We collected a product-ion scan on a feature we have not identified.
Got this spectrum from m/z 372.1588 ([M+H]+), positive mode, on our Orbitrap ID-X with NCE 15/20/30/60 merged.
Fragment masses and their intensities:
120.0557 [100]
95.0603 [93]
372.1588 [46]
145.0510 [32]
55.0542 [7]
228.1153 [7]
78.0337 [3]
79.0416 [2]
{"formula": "C19H22ClN5O", "groups": "nitrile; guanidine; benzene ring; pyridine; aryl chloride", "smiles": "N#CNC(=NCCCCCCOc1ccc(Cl)cc1)Nc1ccncc1", "name": "1-[6-(4-chlorophenoxy)hexyl]-2-cyano-3-pyridin-4-ylguanidine"}
